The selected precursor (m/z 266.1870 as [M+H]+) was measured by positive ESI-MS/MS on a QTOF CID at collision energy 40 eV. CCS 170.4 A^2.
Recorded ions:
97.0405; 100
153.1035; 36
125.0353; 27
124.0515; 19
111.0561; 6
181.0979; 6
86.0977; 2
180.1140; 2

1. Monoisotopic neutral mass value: 265.1790
2. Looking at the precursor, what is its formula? C14H24N3O2+
3. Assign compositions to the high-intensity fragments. 153.1035 C8H13N2O+, 125.0353 C5H5N2O2+, 97.0405 C4H5N2O+
4. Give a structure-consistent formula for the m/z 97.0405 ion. C4H5N2O+
5. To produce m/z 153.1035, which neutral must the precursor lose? C6H11NO
6. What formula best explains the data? C14H23N3O2
7. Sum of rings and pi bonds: 5
8. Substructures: amide, pyrazole
9. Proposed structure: C1CCCC1NC(=O)Cc1cc(=O)n(CC(C)C)[nH]1
